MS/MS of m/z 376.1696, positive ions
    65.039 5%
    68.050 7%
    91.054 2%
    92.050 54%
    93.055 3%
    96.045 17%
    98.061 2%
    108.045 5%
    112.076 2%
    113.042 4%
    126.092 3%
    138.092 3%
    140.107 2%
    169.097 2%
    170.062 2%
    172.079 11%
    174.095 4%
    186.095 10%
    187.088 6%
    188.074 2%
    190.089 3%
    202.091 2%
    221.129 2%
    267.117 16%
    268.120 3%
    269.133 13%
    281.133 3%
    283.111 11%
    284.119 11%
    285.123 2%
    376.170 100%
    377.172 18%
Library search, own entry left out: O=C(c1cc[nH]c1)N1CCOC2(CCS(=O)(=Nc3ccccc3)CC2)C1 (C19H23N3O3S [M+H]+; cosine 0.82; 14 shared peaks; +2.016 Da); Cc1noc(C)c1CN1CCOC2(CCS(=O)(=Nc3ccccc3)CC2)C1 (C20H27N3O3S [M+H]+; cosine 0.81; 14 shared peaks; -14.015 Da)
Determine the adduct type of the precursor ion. [M+H]+
Candidate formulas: C19H25N3O3S (+1.8 ppm), C11H21F4N7O3 (-5.0 ppm), C21H23F2NO3 (-6.1 ppm), C11H26FN5O6S (+9.4 ppm); 83 CHNOPSFCl formulas within 10 ppm
MolecularFormula: C19H25N3O3S
Fragmentation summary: 267.117 C13H19N2O2S+, 96.045 C5H6NO+, 92.050 C6H6N+
Proposed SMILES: Cc1nocc1CN1CCOC2(CCS(=O)(=Nc3ccccc3)CC2)C1
Can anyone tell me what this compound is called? 4-[(3-methyl-1,2-oxazol-4-yl)methyl]-9-(phenylimino)-1-oxa-9lambda6-thia-4-azaspiro[5.5]undecan-9-one
Instrument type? Bruker timsTOF Pro 2
Which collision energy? stepped 20/40/60 eV
Collision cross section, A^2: 193.4
